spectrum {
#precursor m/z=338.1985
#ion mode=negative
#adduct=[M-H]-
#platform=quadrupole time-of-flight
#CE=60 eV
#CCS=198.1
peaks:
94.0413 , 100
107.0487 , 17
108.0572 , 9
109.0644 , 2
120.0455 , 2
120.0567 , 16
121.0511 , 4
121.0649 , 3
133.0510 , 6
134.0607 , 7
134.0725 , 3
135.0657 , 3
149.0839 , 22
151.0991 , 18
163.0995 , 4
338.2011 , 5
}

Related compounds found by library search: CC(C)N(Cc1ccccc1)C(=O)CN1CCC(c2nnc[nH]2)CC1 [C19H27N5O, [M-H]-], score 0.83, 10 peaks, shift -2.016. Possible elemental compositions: C19H25N5O (-0.4 ppm), C16H31F2NO2S (+4.2 ppm), C17H30N3O2P (-5.3 ppm), C18H30ClN3O (-5.8 ppm), C13H30ClN5O3 (+6.1 ppm); 20 CHNOPSFCl formulas within 10 ppm. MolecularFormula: C19H25N5O. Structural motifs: amide, tertiary amine, benzene ring, piperidine, pyrrolidine. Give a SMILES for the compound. C1CN(C(=O)c2ccccc2)CC1CN1CCC(c2nnc[nH]2)CC1. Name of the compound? 1-[(1-benzoylpyrrolidin-3-yl)methyl]-4-(4H-1,2,4-triazol-3-yl)piperidine.
